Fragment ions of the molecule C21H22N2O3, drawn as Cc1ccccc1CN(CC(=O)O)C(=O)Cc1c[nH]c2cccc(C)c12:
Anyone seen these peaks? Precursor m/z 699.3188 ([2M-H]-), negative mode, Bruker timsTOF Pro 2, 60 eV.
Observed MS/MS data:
178.0871 999 C10H12NO2-
305.1662 105 C20H21N2O-
201.1028 87 C12H13N2O-
144.0842 43
74.0276 40
105.0698 38 C8H9-
170.0624 24 C11H8NO-
